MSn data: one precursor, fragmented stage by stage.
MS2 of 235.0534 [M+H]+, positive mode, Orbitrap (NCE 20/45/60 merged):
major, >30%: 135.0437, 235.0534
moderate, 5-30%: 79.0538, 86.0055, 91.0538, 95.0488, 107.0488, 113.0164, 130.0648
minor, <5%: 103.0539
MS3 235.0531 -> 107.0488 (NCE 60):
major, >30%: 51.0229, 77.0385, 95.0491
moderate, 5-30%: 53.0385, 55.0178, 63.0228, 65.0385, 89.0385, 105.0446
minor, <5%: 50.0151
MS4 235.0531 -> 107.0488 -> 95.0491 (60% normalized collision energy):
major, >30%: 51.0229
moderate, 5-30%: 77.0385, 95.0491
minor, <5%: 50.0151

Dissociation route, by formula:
C11H11N2O2S+ -(C4H4N2OS)-> C7H7O+ -(C)-> C6H7O+
Which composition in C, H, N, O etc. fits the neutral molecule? C11H10N2O2S. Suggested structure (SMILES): Nc1ncc(Cc2cccc(C(=O)O)c2)s1.
